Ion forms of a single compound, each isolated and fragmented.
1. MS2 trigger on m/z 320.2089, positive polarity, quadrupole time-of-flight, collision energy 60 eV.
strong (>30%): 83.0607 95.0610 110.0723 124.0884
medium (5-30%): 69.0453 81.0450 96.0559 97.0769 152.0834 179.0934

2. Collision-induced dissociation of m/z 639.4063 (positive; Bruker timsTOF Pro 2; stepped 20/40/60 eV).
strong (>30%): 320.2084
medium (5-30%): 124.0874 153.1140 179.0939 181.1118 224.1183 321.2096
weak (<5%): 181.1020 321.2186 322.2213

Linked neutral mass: 319.2016 from 320.2089 as [M+H]+, 319.1995 from 639.4063 as [2M+H]+
Question: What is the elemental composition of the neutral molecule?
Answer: C16H25N5O2
Question: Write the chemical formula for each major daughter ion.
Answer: from the [2M+H]+ precursor, 320.2084 C16H26N5O2+, 179.0939 C8H11N4O+, 153.1140 C7H13N4+, 124.0874 C6H10N3+
Question: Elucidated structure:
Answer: CC1CCC(NC(=O)N2CCN(c3cnn(C)c3)C(=O)C2)CC1
